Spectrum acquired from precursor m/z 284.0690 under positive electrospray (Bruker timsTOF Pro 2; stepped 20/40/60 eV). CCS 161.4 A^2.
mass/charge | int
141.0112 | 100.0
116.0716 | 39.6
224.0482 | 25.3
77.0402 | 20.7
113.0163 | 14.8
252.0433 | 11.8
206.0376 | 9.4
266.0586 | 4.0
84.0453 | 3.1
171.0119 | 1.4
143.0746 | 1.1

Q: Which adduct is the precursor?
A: [M+H]+
Q: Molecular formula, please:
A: C13H14ClNO4
Q: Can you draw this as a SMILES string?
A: COC(=O)C1(NC(=O)Cc2cc(Cl)ccc2O)CC1
